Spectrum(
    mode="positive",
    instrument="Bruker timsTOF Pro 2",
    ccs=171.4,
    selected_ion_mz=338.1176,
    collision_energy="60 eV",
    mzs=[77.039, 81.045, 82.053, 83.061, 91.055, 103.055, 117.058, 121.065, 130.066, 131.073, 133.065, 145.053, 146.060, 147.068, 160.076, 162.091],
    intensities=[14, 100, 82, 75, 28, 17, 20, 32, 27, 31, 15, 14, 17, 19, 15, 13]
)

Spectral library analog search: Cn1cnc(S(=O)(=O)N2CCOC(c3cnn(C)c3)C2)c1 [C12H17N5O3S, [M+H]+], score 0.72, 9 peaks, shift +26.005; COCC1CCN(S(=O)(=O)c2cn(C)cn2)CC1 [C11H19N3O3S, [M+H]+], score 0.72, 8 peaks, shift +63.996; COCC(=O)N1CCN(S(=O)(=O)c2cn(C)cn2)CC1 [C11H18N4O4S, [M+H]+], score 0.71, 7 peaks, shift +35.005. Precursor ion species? [M+H]+. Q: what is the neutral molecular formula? C15H19N3O4S. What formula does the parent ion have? C15H20N3O4S+. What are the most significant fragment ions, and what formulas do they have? 83.061 C4H7N2+, 82.053 C4H6N2+, 81.045 C4H5N2+. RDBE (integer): 8. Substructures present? methoxy, sulfonamide, benzene ring, morpholine, imidazole. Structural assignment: COc1cccc(C2CN(S(=O)(=O)c3cn(C)cn3)CCO2)c1.
